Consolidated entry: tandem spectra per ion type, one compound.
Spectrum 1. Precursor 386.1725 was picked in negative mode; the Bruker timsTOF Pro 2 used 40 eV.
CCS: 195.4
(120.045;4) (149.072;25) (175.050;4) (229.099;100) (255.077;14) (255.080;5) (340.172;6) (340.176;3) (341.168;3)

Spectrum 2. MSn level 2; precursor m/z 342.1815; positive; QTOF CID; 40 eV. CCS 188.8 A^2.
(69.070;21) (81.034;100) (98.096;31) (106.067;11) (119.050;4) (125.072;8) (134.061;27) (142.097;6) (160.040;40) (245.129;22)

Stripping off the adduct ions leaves 341.1743 from 386.1725 as [M+HCOO]-, 341.1742 from 342.1815 as [M+H]+.
So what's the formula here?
C19H23N3O3
Fragment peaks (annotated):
from the [M+HCOO]- precursor, 255.077 C14H11N2O3-, 229.099 C13H13N2O2-, 175.050 C9H7N2O2-, 149.072 C8H9N2O-, 120.045 C7H6NO-
SMILES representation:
O=C(NCc1cccc(C(=O)NCc2ccco2)c1)NCC1CCC1
